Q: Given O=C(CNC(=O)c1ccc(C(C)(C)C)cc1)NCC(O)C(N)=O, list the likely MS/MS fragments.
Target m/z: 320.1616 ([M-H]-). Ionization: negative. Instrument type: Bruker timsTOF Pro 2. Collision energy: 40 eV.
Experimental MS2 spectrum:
#mz;Abundance;assignment
176.108;100;C11H14NO-
216.103;79;C13H14NO2-
257.130;66;C15H17N2O2-
172.113;46;C12H14N-
190.124;26;C12H16NO-
233.130;25;C13H17N2O2-
275.140;22;C15H19N2O3-
247.145;19;C14H19N2O2-
133.103;12;C10H13-
86.025;8;C3H4NO2-
85.041;7;C3H5N2O-
113.035;7;C4H5N2O2-
188.108;5;C12H14NO-
259.146;4;C15H19N2O2-
284.141;3;C16H18N3O2-
215.118;2;C13H15N2O-
Collision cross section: 195.2
